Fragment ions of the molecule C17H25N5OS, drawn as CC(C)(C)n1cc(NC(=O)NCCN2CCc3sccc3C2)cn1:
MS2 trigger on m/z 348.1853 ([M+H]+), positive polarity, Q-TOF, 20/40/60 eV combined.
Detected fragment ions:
# S (30-100%)
153.0782; 183.0962; 209.1407; 348.1863
# M (5-30%)
166.0697; 209.0754; 238.1672
# W (0-5%)
110.0357
Ion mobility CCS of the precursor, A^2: 194.0
